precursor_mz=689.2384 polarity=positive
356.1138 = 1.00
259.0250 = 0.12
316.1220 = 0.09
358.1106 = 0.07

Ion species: [2M+Na]+. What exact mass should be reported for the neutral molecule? 333.1244. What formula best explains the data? C17H20ClN3O2. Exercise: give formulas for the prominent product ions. 316.1220 C17H19ClN3O+. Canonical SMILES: c1cccc(Cl)c1-n1nc(C(=O)N2CCCC2(C)CO)cc1C. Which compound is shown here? {1-[1-(2-chlorophenyl)-5-methyl-1H-pyrazole-3-carbonyl]-2-methylpyrrolidin-2-yl}methanol. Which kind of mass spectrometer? Bruker timsTOF Pro 2. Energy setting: 60 eV. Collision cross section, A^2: 252.2.
